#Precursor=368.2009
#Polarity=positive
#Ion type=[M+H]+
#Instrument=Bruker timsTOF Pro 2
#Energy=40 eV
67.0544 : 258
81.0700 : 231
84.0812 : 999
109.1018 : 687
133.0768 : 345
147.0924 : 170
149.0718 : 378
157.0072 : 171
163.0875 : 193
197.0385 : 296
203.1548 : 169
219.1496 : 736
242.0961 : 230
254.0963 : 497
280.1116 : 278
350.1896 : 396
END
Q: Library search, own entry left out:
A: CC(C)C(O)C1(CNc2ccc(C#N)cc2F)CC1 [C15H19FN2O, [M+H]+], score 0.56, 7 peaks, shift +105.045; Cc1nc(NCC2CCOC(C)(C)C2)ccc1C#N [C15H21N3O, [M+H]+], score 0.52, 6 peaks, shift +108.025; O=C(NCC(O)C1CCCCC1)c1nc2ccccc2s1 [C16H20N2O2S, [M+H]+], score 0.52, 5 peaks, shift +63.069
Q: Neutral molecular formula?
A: C18H29N3O3S
Q: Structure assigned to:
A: 2-methyl-1-[1-({[5-(piperidine-1-sulfonyl)pyridin-2-yl]amino}methyl)cyclopropyl]propan-1-ol
Q: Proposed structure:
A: CC(C)C(O)C1(CNc2ccc(S(=O)(=O)N3CCCCC3)cn2)CC1
